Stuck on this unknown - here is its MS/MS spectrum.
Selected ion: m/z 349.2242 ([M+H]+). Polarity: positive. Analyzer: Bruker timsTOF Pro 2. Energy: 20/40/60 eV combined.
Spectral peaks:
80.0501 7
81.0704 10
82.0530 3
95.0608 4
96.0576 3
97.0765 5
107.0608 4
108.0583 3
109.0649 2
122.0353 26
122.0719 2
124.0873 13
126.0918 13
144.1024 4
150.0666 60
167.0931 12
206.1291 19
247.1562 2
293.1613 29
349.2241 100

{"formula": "C18H28N4O3", "smiles": "CCC(C)n1ncc(NC(=O)NC2CCC(C(=O)O)CC2)c1C1CC1"}
